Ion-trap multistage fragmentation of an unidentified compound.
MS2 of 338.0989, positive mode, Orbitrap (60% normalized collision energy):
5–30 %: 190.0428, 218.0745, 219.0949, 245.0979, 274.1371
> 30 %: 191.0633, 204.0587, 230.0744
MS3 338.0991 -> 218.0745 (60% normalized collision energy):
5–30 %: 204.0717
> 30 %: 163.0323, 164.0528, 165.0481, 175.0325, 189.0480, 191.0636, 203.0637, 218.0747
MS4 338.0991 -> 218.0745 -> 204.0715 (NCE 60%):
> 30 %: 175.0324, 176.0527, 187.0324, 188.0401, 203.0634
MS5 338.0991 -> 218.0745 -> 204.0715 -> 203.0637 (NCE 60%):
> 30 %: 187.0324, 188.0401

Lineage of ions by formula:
C15H20N3O2S2+ -(C4H8O2S)-> C11H12N3S+ -(N)-> C11H12N2S+ -(H)-> C11H11N2S+
{"adduct": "[M+H]+", "formula": "C15H19N3O2S2", "smiles": "CC1(C)CN(c2ncnc3sc4c(c23)CCC4)CCS1(=O)=O"}
